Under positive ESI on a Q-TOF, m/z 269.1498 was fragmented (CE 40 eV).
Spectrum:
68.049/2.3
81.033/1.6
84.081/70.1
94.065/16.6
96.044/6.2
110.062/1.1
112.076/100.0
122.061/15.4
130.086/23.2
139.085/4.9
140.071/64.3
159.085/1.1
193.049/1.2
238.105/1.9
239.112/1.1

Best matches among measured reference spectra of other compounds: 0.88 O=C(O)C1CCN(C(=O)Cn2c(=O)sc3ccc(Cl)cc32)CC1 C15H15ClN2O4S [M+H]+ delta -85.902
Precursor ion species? [M+H]+
Which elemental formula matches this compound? C13H20N2O4
Unsaturation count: 5
What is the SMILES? CN1CCC(C(=O)N2CCCC(C(=O)O)C2)CC1=O
